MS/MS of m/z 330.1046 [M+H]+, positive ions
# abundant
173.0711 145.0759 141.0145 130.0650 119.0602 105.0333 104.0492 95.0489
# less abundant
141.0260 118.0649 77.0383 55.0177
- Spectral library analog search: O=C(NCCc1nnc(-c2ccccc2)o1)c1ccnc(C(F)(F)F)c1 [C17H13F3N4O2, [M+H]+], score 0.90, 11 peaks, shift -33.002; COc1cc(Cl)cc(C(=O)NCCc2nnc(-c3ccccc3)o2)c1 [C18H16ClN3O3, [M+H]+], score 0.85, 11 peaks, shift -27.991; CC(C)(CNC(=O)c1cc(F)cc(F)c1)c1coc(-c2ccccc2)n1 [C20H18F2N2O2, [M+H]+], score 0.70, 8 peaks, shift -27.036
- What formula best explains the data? C17H13F2N3O2
- Formula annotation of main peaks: 173.0711 C10H9N2O+; 141.0145 C7H3F2O+; 105.0333 C7H5O+
- Ring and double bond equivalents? 12
- Candidate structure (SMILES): O=C(NCCc1nnc(-c2ccccc2)o1)c1ccc(F)c(F)c1
- Instrument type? Orbitrap ID-X
- Collision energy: NCE 60
